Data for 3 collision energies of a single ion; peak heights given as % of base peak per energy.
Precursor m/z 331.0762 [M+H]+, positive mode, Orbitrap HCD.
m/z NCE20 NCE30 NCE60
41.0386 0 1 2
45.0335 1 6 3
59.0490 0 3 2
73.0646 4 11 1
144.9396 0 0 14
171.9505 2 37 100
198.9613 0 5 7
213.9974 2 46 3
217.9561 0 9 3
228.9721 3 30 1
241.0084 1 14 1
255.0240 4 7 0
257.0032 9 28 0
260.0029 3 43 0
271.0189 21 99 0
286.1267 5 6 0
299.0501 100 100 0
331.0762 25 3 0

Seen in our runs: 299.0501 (C11H16BrN4O+) tops the low-energy scan, 171.9505 (C4H3BrN3+) tops the high-energy scan.
Main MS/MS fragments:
299.0501 C11H16BrN4O+; 271.0189 C9H12BrN4O+; 260.0029 C8H11BrN3O2+; 257.0032 C8H10BrN4O+; 241.0084 C8H10BrN4+; 228.9721 C6H6BrN4O+; 213.9974 C7H9BrN3+; 171.9505 C4H3BrN3+
Empirical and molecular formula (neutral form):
C12H19BrN4O2
SMILES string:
COCCCNC(=O)c1nc(NC(C)C)ncc1Br
